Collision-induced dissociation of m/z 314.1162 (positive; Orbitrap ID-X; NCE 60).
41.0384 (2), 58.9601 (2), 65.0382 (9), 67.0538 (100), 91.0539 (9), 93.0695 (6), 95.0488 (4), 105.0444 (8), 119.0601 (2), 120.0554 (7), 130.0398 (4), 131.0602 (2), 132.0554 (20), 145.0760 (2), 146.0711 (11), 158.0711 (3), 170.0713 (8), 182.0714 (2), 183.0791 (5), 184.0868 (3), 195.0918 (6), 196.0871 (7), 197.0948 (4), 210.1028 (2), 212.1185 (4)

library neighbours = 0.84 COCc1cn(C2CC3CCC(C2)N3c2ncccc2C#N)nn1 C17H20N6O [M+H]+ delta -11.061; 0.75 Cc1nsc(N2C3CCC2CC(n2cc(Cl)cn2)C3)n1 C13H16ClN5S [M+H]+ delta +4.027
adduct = [M+H]+
formula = C16H16ClN5
smiles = N#Cc1ncccc1N1C2CCC1CC(n1cc(Cl)cn1)C2
